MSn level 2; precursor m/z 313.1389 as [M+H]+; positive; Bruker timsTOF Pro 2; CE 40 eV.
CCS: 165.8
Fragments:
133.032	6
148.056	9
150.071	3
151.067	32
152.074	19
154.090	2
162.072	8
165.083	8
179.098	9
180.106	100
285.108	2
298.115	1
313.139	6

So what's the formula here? C15H21FN2O2S
Report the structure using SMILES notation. N1(C)CCCN(CC2CCS(=O)(=O)C2)c2cc(F)ccc21
